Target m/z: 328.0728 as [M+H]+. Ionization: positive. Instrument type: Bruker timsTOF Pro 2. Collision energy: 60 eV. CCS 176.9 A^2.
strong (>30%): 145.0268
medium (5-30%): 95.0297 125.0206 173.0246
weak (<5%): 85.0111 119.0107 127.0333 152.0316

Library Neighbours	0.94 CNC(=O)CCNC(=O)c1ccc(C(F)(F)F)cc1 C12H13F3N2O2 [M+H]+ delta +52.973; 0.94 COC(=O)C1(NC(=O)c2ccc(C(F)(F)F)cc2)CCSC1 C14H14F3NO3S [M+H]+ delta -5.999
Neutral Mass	327.0653
Formula	C14H12F3N3OS
Fragments	145.0268 C7H4F3+, 95.0297 C6H4F+
Groups	amide, benzene ring, aryl fluoride
Smiles	O=C(NCc1nnc(C2CC2)s1)c1ccc(C(F)F)c(F)c1
